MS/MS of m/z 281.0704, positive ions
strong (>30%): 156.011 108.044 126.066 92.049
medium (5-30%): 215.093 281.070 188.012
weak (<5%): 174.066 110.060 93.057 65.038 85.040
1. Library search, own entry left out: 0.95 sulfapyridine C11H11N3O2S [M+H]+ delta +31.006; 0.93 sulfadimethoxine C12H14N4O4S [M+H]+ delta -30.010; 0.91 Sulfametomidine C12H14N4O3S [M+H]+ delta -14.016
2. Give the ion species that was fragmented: [M+H]+
3. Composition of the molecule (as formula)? C11H12N4O3S
4. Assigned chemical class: Benzenoids > Benzene and substituted derivatives > Benzenesulfonamides
5. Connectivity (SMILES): COc1cc(NS(=O)(=O)c2ccc(N)cc2)ncn1
6. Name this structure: sulfamonomethoxine
7. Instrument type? Orbitrap ID-X
8. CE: NCE 30%
